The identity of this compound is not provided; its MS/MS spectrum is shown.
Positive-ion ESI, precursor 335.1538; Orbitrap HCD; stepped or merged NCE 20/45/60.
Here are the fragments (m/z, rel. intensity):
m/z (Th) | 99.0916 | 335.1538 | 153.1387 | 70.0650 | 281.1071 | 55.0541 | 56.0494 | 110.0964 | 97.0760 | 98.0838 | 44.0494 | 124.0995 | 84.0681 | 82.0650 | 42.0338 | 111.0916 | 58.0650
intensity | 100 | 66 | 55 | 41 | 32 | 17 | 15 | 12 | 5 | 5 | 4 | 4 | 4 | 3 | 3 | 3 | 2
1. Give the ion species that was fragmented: [M+H]+
2. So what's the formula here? C16H22N4O2S
3. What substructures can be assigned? tertiary amine; aniline nitrogen; sulfonamide; benzene ring; piperazine
4. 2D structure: O=S1(=O)N=C(CN2CCN(CC3CC3)CC2)Nc2ccccc21
